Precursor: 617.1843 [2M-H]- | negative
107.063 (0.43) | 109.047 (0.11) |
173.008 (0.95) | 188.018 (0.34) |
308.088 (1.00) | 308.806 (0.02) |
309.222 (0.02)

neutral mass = 309.0947
formula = C14H16FN3O2S
smiles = Cc1cc(S(=O)(=O)N2CCC(c3ncc[nH]3)C2)ccc1F
instrument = Bruker timsTOF Pro 2
collision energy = 60 eV
ccs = 225.1
